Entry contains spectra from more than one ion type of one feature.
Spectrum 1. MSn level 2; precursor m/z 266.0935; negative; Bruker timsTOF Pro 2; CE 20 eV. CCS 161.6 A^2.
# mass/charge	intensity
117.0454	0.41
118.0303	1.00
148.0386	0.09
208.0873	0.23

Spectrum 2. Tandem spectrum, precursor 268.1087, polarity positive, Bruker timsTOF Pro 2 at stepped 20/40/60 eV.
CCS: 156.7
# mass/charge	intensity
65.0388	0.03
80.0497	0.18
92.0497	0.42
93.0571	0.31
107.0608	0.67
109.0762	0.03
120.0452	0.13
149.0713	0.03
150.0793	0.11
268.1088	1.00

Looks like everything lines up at 267.1008 from 266.0935 as [M-H]-; 267.1014 from 268.1087 as [M+H]+ neutral.
- What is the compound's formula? C15H13N3O2
- Fragment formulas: from the [M-H]- precursor, 148.0386 C8H6NO2-; 118.0303 C7H4NO-; 117.0454 C7H5N2-
- Structure, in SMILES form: N#Cc1ccccc1OCC(=O)NCc1cccnc1
- What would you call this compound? 2-(2-cyanophenoxy)-N-[(pyridin-3-yl)methyl]acetamide
